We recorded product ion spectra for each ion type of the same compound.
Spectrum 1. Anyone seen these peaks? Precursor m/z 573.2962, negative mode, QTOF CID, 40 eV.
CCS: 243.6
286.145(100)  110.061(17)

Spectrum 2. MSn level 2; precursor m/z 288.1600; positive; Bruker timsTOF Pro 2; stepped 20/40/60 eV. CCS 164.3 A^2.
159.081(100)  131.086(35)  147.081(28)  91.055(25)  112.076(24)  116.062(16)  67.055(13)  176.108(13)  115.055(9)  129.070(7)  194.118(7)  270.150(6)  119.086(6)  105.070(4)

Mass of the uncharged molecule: 287.1517 from 573.2962 as [2M-H]-, 287.1527 from 288.1600 as [M+H]+.
{"formula": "C17H21NO3", "fragments": "from the [M+H]+ precursor, 159.081 C11H11O+; 147.081 C10H11O+; 131.086 C10H11+; 112.076 C6H10NO+; 91.055 C7H7+", "smiles": "Cc1cccc(CC(CNC(=O)C2CC=CC2)C(=O)O)c1"}
